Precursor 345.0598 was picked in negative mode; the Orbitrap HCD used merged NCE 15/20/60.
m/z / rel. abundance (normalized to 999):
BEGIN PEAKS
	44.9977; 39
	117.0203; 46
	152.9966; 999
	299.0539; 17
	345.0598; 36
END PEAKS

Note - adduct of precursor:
[M+HCOO]-
Deduce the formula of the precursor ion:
C12H14ClN4O6-
Top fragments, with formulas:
117.0203 C5HN4-
Predicted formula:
C11H13ClN4O4
Unsaturation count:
7
functional_groups:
alcohol; imidazole; pyrimidine; aryl chloride
What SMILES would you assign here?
CC1(O)C(O)C(CO)OC1n1cnc2c(Cl)ncnc21
